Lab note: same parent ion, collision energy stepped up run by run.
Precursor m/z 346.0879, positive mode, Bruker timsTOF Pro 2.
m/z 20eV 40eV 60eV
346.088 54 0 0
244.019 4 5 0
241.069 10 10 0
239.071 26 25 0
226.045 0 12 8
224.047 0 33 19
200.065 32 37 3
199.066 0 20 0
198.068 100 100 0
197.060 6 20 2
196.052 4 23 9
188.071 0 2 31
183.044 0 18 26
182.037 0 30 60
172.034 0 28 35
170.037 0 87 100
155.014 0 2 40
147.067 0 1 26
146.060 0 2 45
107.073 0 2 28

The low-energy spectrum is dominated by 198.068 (C10H13ClNO+), the high-energy spectrum by 170.037 (C8H9ClNO+).
Question: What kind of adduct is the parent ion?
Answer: [M+H]+
Question: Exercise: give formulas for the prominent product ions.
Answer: 224.047 C11H11ClNO2+; 198.068 C10H13ClNO+; 196.052 C10H11ClNO+; 188.071 C11H10NO2+; 182.037 C9H9ClNO+; 170.037 C8H9ClNO+; 146.060 C9H8NO+
Question: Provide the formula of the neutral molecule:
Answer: C15H20ClNO4S
Question: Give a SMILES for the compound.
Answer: COc1ccc(Cl)c2c1N(C(=O)CS(=O)(=O)C(C)C)CCC2
